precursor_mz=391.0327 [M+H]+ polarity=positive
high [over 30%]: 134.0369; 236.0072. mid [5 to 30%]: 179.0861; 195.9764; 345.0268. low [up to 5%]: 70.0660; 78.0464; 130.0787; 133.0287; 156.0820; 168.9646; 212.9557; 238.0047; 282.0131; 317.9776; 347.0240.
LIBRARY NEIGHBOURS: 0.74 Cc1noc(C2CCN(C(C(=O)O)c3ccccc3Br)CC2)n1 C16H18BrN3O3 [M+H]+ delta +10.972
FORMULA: C14H19BrN2O4S
SMILES: CCNS(=O)(=O)C1CCN(C(C(=O)O)c2ccccc2Br)C1
INSTRUMENT: Bruker timsTOF Pro 2
COLLISION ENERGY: 40 eV
CCS: 173.7
